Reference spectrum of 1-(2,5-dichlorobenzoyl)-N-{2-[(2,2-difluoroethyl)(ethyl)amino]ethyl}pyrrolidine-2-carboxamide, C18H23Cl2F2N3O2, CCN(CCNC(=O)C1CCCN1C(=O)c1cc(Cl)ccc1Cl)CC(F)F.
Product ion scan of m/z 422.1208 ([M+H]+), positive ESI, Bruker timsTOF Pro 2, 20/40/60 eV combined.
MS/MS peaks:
TALL [30-100%] | 172.956, 422.122 [C18H24Cl2F2N3O2+]
MEDIUM [5-30%] | 144.961, 242.014 [C11H10Cl2NO+], 313.051 [C14H15Cl2N2O2+]
SHORT [0-5%] | 136.094 [C6H12F2N+], 270.008 [C12H10Cl2NO2+]
Ion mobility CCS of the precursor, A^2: 189.2
